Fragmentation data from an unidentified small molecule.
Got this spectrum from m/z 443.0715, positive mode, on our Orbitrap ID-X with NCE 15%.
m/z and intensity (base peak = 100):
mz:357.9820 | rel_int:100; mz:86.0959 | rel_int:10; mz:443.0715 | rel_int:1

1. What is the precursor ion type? [M+H]+
2. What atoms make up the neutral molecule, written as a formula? C20H19BrN4O3
3. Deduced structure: O=C(Cn1cc(-c2nc(-c3cccc(Br)c3)no2)ccc1=O)NC1CCCC1
